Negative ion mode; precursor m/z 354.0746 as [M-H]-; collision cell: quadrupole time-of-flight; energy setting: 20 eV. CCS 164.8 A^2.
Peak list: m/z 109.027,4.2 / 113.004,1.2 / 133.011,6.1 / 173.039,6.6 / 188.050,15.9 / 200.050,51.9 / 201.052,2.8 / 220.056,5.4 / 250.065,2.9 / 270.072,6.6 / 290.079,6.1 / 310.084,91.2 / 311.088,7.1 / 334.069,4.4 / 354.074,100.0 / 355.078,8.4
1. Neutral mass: 355.0814
2. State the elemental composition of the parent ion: C12H15F3N3O4S-
3. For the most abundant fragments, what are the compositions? 334.069 C12H14F2N3O4S-; 310.084 C11H15F3N3O2S-; 270.072 C11H13FN3O2S-; 200.050 C7H10N3O2S-; 188.050 C6H10N3O2S-; 173.039 C6H9N2O2S-; 133.011 C5H3F2O2-; 109.027 C4H4F3-
4. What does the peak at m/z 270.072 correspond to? C11H13FN3O2S-
5. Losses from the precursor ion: FH (hydrogen fluoride) to 334.069; CO2 (carbon dioxide) to 310.084
6. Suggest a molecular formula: C12H16F3N3O4S
7. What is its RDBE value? 5
8. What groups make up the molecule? carboxylic acid; sulfonamide; pyrrolidine; pyrazole; trifluoromethyl
9. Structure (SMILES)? Cc1nn(C)c(C)c1S(=O)(=O)N1CC(C(=O)O)C(C(F)(F)F)C1
